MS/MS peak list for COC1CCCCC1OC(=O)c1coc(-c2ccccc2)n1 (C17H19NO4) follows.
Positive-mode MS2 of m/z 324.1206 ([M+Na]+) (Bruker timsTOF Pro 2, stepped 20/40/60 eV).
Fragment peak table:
mass	rel. int.	Annotation
324.1213	100.0	C17H19NNaO4+
212.0323	92.2	C10H7NNaO3+
81.0700	7.2	C6H9+
79.0546	3.1	C6H7+
122.0237	3.0	C6H4NO2+
150.0564	2.3	C8H8NO2+
